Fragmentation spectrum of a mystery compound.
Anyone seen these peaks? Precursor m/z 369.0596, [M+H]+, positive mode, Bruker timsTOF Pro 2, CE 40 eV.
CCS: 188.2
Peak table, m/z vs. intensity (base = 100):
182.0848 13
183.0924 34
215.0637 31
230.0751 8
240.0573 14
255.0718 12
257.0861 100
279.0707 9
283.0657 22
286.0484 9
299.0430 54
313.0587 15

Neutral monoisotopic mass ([M+H]+): 369.0596 - 1.0073 = 368.0523 Da
Against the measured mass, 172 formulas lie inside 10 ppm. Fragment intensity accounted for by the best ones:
C13H13FN6O2S2 -0.6 ppm, 100%
C11H15F2N4O4PS +1.0 ppm, 100%
C8H16F3N4O5PS -2.1 ppm, 100%
C16H12N6OS2 +2.5 ppm, 100%
Tie-break: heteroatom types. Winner C16H12N6OS2 (+2.5 ppm, RDBE 14); runner-up C13H13FN6O2S2 needs more element kinds.
Main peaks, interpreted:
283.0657 C14H11N4OS+, loss of C2H2N2S
257.0861 C13H13N4S+, loss of C3N2OS
255.0718 C13H11N4S+, loss of C3H2N2OS
Give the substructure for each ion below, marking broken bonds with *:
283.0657 *C(=O)Nc1nc(-c2ccccc2)c(-c2nccn2C)s1
257.0861 *Nc1nc(-c2ccccc2)c(-c2nccn2C)s1
255.0718 *Nc1nc(-c2ccccc2)c(-c2nccn2C)s1
The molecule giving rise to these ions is n1(C)ccnc1-c1sc(NC(=O)c2cnns2)nc1-c1ccccc1 (C16H12N6OS2).
